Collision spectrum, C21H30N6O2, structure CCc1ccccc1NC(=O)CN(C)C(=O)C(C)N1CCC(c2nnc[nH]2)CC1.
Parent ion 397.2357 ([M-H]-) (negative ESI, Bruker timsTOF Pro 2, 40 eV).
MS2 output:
strong (>30%): 177.1122 191.1203
medium (5-30%): 151.0999
weak (<5%): 256.1579
Ion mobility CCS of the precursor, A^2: 208.2
